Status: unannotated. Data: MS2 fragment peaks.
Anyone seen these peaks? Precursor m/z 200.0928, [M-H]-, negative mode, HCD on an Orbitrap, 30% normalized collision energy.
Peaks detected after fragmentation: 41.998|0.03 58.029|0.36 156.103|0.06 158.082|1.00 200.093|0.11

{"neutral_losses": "C2H2O (ketene) to 158.082, CO2 (carbon dioxide) to 156.103", "diagnostic_ions": "41.998 = cyanate", "formula": "C9H15NO4", "rdbe": "3", "smiles": "CC(=O)NC(C(=O)O)C1CCOCC1"}
